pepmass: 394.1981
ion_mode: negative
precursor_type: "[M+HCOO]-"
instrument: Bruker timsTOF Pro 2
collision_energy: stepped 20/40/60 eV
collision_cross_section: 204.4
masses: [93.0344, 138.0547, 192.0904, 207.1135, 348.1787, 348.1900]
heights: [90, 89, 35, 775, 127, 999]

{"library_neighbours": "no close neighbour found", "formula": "C18H27N3O4", "fragments": "348.1900 C18H26N3O4-, 207.1135 C11H15N2O2-, 93.0344 C6H5O-", "smiles": "Cc1cc(C(=O)N2CCN(C(=O)NC3CCC(O)CC3)CC2)c(C)o1"}
